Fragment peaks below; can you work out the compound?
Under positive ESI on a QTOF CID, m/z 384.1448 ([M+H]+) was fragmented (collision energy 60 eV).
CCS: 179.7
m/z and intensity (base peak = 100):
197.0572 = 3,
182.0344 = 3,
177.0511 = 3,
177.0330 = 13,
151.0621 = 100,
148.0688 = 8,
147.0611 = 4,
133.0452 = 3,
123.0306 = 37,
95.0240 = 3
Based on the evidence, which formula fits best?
C17H17F4N5O
Annotated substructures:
amide; benzene ring; pyrrolidine; trifluoromethyl; aryl fluoride
Best-matching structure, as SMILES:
O=C(c1nc2n(n1)CCCN2)N1CCCC1c1cccc(C(F)(F)F)c1F
Name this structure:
2-[2-fluoro-3-(trifluoromethyl)phenyl]-1-{4H,5H,6H,7H-[1,2,4]triazolo[1,5-a]pyrimidine-2-carbonyl}pyrrolidine
